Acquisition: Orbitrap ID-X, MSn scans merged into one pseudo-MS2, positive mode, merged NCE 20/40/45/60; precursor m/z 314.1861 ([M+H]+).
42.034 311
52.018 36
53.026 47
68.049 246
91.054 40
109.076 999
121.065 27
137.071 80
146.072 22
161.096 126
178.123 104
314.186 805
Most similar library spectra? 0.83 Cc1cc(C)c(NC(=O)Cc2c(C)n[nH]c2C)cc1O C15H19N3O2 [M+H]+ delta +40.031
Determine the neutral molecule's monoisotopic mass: 313.1790
Which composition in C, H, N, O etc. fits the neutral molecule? C18H23N3O2
What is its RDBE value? 9
Substructure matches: amide; methoxy; benzene ring; pyrrolidine; pyrazole
Any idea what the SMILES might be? COc1ccc(C2CCN(C(=O)Cc3c(C)n[nH]c3C)C2)cc1
